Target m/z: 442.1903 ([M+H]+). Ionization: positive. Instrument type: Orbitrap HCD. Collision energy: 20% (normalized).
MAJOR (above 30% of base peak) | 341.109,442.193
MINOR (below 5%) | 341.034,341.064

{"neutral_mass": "441.1835", "candidate_formulas": "C18H31F3N3O2PS (+0.8 ppm), C22H27N5O3S (-1.0 ppm), C16H26F3N5O6 (-1.1 ppm), C24H28ClN3O3 (+2.5 ppm), C19H34ClF2N3S2 (-4.6 ppm); 79 CHNOPSFCl formulas within 5 ppm", "formula": "C22H27N5O3S", "precursor_ion": "C22H28N5O3S+", "smiles": "COc1ccc(-n2c(Cc3cccn3C)nnc2SCC(=O)NCC2CCCO2)cc1"}
